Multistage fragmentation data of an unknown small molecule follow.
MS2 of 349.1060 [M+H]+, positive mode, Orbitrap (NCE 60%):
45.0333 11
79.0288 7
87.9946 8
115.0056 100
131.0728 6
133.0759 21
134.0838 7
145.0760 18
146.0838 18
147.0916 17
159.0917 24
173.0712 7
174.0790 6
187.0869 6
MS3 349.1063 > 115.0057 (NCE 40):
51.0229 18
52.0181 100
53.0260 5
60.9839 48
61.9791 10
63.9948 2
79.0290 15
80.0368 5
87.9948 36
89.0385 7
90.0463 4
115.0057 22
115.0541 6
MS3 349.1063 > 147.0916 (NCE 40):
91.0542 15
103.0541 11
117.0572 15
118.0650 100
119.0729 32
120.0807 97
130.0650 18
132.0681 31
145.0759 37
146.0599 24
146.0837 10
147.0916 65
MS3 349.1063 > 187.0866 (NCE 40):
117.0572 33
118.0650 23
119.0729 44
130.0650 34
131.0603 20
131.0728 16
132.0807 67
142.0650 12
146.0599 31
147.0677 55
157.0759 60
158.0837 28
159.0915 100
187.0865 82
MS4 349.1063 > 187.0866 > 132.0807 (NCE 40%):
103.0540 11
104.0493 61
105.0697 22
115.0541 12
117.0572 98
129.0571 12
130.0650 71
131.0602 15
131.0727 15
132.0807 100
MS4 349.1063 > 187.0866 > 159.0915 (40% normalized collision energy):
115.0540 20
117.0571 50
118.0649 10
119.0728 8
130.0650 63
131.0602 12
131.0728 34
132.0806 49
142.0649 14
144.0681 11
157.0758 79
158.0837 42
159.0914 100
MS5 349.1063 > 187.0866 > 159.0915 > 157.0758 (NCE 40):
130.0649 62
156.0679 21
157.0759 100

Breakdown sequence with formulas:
C16H18ClN4O3+ -(C12H14N2O3)-> C4H4ClN2+
C16H18ClN4O3+ -(C7H7ClN2O3)-> C9H11N2+
C16H18ClN4O3+ -(C5H7ClN2O2)-> C11H11N2O+ -(C2HNO)-> C9H10N+
C16H18ClN4O3+ -(C5H7ClN2O2)-> C11H11N2O+ -(CO)-> C10H11N2+ -(H2)-> C10H9N2+
Assigned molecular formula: C16H17ClN4O3. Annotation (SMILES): COCC(=O)N1CCc2cc(NC(=O)Cn3cc(Cl)cn3)ccc21.
